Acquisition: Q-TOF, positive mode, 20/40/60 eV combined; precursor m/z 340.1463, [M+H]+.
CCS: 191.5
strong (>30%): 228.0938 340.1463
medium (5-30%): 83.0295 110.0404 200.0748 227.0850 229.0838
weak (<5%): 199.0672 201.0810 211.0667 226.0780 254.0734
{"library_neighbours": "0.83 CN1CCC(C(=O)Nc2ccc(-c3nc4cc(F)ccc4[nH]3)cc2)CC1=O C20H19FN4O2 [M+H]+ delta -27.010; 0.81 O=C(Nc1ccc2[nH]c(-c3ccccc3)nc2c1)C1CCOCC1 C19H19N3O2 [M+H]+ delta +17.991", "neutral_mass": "339.1383", "formula": "C19H18FN3O2", "fragments": "228.0938 C13H11FN3+, 226.0780 C13H9FN3+", "rdbe": "12", "groups": "amide; benzene ring; imidazole; aryl fluoride", "smiles": "O=C(Nc1ccc(-c2nc3cc(F)ccc3[nH]2)cc1)C1CCOCC1"}
